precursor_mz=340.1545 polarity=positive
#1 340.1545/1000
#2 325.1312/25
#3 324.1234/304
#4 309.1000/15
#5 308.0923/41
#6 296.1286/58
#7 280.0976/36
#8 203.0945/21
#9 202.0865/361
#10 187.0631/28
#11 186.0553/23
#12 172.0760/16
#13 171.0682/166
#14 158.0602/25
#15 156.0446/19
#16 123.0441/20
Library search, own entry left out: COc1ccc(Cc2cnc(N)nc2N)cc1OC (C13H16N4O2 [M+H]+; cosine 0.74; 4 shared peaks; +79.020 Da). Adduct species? [M+H]+. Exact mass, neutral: 339.1471. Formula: C20H21NO4. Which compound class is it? Benzylisoquinolines. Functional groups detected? methoxy; benzene ring; pyridine. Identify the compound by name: papaverine. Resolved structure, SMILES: COc1ccc(Cc2nccc3cc(OC)c(OC)cc23)cc1OC. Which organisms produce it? Papaver somniferum, Papaver triniifolium, Papaver armeniacum and 2 more. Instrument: Orbitrap ID-X. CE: NCE 20/45/60 merged.
